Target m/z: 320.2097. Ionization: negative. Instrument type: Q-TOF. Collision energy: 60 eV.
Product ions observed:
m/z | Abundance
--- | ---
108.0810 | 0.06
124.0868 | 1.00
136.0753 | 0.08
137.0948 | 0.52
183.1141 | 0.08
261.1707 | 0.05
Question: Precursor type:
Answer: [M-H]-
Question: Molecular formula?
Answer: C16H27N5O2
Question: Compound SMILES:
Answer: CC(C)(C)c1nc(CNC(=O)N2CCC3(CCOCC3)C2)n[nH]1
